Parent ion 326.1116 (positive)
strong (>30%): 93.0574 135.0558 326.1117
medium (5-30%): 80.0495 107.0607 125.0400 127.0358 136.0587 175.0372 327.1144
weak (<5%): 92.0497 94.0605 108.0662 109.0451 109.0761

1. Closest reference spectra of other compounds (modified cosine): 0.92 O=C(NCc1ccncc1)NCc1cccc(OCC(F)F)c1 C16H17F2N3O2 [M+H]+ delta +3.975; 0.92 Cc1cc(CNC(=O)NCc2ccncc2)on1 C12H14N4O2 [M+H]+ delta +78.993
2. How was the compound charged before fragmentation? [M+H]+
3. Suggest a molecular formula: C15H14F3N3O2
4. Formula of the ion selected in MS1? C15H15F3N3O2+
5. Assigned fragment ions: 135.0558 C7H7N2O+, 107.0607 C6H7N2+, 93.0574 C6H7N+
6. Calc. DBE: 9
7. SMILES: O=C(NCc1ccncc1)NCc1c(F)cccc1OC(F)F
8. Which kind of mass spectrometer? Bruker timsTOF Pro 2
9. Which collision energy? 20/40/60 eV combined
10. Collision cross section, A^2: 173.5
